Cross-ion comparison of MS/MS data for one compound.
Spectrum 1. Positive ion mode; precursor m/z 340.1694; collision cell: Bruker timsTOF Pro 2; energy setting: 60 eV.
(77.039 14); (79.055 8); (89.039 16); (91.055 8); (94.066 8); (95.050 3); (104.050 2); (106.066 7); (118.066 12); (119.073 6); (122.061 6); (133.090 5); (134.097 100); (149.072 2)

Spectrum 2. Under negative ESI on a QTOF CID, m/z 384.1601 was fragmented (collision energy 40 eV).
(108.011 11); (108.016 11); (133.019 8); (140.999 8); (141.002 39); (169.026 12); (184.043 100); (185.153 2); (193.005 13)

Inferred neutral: 339.1621 from 340.1694 as [M+H]+, 339.1619 from 384.1601 as [M+HCOO]-
{"formula": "C16H25N3O3S", "fragments": "from the [M+H]+ precursor, 118.066 C8H8N+; 94.066 C6H8N+; 91.055 C7H7+; 89.039 C7H5+; 77.039 C6H5+", "smiles": "CN(C)S(=O)(=O)c1ccc(CNC(=O)NC2CCCCC2)cc1"}
